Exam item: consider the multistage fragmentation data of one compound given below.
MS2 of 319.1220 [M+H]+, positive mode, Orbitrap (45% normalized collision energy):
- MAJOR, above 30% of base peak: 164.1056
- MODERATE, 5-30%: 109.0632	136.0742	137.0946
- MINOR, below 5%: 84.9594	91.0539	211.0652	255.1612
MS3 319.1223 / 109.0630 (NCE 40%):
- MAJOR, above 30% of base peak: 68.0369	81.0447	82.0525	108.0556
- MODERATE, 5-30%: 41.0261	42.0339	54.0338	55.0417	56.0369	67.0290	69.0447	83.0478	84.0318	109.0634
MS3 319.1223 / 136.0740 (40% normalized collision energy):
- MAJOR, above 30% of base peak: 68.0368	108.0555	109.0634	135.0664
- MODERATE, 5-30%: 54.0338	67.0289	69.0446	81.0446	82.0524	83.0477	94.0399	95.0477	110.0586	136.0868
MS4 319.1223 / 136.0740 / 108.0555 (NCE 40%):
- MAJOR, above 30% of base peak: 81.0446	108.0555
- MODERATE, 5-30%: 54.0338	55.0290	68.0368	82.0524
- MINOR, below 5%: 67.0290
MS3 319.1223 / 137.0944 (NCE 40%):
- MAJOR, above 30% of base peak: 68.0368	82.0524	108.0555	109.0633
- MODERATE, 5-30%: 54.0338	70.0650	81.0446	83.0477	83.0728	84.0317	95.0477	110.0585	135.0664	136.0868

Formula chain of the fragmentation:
C15H19N4O2S+, minus C10H12NO2S gives C5H7N3+
C15H19N4O2S+, minus C9H11O2S gives C6H8N4+, minus CH2N gives C5H6N3+
C15H19N4O2S+, minus C8H8NO2S gives C7H11N3+
Question: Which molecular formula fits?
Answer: C15H18N4O2S
Question: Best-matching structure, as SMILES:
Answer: O=S(=O)(Cc1ccccc1)Nc1cnc(N2CCCC2)nc1
